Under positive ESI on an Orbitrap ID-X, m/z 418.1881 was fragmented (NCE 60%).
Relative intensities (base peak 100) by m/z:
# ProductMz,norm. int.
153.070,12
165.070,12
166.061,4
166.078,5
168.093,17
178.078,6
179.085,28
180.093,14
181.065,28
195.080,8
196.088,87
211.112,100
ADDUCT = [M+H]+
FORMULA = C23H23N5O3
PRECURSOR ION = C23H24N5O3+
FRAGMENTS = 211.112 C15H15O+, 195.080 C14H11O+, 180.093 C14H12+, 179.085 C14H11+, 178.078 C14H10+, 168.093 C13H12+, 166.078 C13H10+, 165.070 C13H9+
SMILES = COc1ccc(C(NC(=O)NCc2nc(-c3ccco3)n[nH]2)c2ccc(C)cc2)cc1
